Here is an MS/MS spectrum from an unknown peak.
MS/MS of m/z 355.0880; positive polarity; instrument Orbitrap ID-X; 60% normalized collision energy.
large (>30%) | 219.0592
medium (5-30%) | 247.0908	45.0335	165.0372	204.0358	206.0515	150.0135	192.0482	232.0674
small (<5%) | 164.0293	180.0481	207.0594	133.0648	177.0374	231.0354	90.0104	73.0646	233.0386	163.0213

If [M+H]+ is correct, the neutral compound is 355.0880 - 1.0073 = 354.0807 Da.
Only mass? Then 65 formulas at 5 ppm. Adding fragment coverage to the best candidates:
C16H19ClN2O3S +0.7 ppm, 100%
C15H19N2O4PS +1.2 ppm, 100%
C9H19ClN8OS2 -1.3 ppm, 99%
C12H20FN2O5PS -2.1 ppm, 96%
C14H15FN4O4S +2.6 ppm, 100%
Equally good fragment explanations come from C16H19ClN2O3S and C15H19N2O4PS. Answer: C16H19ClN2O3S, with +0.7 ppm error and RDBE 8.
Can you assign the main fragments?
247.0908 C13H15N2OS+, loss of C3H5ClO2
219.0592 C11H11N2OS+, loss of C5H9ClO2
206.0515 C10H10N2OS+, loss of C6H10ClO2
204.0358 C10H8N2OS+, loss of C6H12ClO2
45.0335 C2H5O+, loss of C14H15ClN2O2S
Annotation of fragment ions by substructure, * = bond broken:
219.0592 *CN(*)c1nc(-c2ccc(OC)cc2)cs1
206.0515 *N(*)c1nc(-c2ccc(OC)cc2)cs1
204.0358 *N(*)c1nc(-c2ccc(OC)cc2)cs1
We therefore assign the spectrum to COCCCN(C(=O)CCl)c1nc(-c2ccc(OC)cc2)cs1, a compound of formula C16H19ClN2O3S.
